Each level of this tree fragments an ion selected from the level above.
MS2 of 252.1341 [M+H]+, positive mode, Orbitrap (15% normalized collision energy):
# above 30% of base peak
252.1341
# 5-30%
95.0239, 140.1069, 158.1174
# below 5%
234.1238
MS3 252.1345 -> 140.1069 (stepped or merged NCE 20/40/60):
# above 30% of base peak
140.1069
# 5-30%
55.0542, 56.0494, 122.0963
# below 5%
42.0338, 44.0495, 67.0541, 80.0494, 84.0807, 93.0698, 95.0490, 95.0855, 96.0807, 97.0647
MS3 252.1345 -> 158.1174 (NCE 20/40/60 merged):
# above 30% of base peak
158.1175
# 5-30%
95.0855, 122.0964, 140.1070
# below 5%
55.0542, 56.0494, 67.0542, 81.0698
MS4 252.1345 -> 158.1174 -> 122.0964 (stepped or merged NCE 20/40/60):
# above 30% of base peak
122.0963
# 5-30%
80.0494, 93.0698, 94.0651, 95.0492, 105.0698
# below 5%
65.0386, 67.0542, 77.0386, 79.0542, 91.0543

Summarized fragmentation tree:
C12H18N3O3+ -(C4H4N2O2)-> C8H14NO+
C12H18N3O3+ -(C4H2N2O)-> C8H16NO2+ -(H4O2)-> C8H12N+
Q: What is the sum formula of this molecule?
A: C12H17N3O3
Q: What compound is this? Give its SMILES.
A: O=C(O)CCC1CCN(C(=O)c2cn[nH]c2)CC1
